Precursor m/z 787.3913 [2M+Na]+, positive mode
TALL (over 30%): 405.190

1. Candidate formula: C21H26N4O3
2. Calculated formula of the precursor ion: C42H52N8NaO6+
3. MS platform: Bruker timsTOF Pro 2
4. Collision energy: 20/40/60 eV combined
5. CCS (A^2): 276.4
